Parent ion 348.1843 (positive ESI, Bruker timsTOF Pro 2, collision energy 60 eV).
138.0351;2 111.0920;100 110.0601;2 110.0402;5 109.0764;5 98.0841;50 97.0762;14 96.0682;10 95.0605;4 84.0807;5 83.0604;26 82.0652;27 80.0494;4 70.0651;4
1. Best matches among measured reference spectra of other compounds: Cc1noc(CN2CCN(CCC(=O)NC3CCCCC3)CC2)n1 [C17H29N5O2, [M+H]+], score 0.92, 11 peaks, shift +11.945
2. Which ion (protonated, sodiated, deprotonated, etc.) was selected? [M+H]+
3. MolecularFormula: C17H22FN5O2
4. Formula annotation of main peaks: 111.0920 C6H11N2+; 110.0402 C6H5FN+; 109.0764 C6H9N2+; 98.0841 C5H10N2+; 97.0762 C5H9N2+; 84.0807 C5H10N+; 83.0604 C4H7N2+; 82.0652 C5H8N+
5. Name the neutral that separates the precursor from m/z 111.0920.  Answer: C11H12FN3O2
6. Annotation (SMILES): c1(F)ccccc1NC(=O)CCN1CCN(Cc2nc(C)no2)CC1
7. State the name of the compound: N-(2-fluorophenyl)-3-{4-[(3-methyl-1,2,4-oxadiazol-5-yl)methyl]piperazin-1-yl}propanamide
